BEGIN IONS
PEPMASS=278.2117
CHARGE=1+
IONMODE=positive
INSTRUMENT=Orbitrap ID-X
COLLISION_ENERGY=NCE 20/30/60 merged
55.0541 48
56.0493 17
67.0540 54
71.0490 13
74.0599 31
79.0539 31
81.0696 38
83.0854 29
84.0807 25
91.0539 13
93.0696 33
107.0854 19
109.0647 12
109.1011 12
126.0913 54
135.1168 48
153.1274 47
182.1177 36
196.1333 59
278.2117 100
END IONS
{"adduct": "[M+H-H2O]+", "formula": "C17H29NO3", "smiles": "CC(O)(CC(=O)NC1CCOC2(CCCCC2)C1)C1CC1"}
